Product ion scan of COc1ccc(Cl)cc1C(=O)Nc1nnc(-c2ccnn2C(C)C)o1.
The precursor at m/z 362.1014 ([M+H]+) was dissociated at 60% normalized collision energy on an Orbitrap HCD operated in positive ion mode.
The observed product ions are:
95.0489 = 7%
113.0151 = 7%
125.9866 = 15%
129.0101 = 9%
139.0057 = 15%
141.0101 = 2%
169.0052 = 100%
171.9924 = 7%
